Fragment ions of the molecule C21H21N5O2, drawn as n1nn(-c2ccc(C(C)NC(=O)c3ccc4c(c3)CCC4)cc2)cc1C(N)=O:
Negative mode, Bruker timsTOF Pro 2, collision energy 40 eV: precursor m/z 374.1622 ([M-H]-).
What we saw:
116.051 100 C8H6N-
287.119 98
142.067 85 C10H8N-
185.072 53 C11H9N2O-
330.124 38 C20H16N3O2-
159.056 38
160.075 17
141.047 10
83.027 8
330.134 8
157.078 8 C10H9N2-
303.151 4
288.118 3 C18H14N3O-
303.159 3
Collision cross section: 207.0
